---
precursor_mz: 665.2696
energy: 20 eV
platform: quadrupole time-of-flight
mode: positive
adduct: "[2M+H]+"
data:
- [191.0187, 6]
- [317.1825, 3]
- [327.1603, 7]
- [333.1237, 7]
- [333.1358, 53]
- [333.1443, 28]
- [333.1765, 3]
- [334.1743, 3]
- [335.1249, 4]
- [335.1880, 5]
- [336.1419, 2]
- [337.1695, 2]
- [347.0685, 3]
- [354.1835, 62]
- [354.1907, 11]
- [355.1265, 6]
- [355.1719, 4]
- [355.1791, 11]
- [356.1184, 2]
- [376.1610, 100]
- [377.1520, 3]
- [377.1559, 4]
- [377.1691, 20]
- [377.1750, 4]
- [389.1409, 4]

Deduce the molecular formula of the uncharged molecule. C16H20N4O2S
